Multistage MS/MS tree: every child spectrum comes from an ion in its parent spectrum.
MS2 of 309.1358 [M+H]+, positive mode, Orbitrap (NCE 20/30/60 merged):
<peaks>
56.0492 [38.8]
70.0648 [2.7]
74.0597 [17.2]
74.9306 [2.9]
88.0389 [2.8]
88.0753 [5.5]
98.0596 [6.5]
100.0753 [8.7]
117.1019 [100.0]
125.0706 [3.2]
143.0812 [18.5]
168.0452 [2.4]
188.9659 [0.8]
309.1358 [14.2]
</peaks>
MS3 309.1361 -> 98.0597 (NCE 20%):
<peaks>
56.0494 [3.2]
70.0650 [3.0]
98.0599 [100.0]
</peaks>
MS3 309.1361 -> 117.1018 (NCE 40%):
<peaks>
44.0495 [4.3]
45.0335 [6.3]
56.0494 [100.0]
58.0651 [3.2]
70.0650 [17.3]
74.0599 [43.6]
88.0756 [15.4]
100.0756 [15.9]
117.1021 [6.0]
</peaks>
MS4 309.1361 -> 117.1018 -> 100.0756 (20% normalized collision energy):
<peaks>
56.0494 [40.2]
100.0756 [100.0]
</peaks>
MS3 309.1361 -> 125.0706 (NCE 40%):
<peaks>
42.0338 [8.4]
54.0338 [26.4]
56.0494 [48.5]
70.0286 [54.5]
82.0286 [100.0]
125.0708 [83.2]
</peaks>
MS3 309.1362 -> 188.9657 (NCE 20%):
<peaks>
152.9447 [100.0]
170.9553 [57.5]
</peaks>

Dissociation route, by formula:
C14H18FN4O3+ -(C9H10FN3O2)-> C5H8NO+
C14H18FN4O3+ -(C9H5FN2O2)-> C5H13N2O+ -(H3N)-> C5H10NO+
C14H18FN4O3+ -(C8H9FN2O2)-> C6H9N2O+
formula	C14H17FN4O3
smiles	C1C(CN)OCCN1C(=O)NCc1noc2ccc(F)cc12
